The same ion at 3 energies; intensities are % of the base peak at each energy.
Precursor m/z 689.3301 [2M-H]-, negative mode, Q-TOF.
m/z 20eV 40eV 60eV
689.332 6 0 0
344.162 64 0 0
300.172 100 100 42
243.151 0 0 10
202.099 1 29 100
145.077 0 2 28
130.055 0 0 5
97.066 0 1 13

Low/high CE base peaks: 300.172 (C17H22N3O2-) / 202.099 (C11H12N3O-).
Fragments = 344.162 C18H22N3O4-, 300.172 C17H22N3O2-, 243.151 C15H19N2O-, 202.099 C11H12N3O-, 145.077 C9H9N2-, 97.066 C6H9O-
Formula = C18H23N3O4
Smiles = CNC(=O)Cn1ccc2ccc(NC(=O)C(C(=O)O)C(C)(C)C)cc21
